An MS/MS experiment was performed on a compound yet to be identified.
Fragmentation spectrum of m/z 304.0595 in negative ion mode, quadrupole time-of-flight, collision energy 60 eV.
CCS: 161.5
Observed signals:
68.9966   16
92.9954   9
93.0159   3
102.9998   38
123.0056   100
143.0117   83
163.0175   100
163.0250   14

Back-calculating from [M-H]-, 304.0595 + 1.0073 yields a neutral mass of 305.0668 Da.
Accurate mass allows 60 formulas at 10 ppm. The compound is C13H11F4NO3 (-2.4 ppm, 7 rings plus double bonds).
So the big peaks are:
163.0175 C7H3F4-, loss of C6H7NO3
143.0117 C7H2F3-, loss of C6H8FNO3
123.0056 C7HF2-, loss of C6H9F2NO3
68.9966 CF3-, loss of C12H10FNO3
Bond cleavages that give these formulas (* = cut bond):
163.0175 *c1ccc(F)cc1C(F)(F)F
68.9966 *C(F)(F)F
Note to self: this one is O=C(O)C1CCN(C(=O)c2ccc(F)cc2C(F)(F)F)C1, C13H11F4NO3.
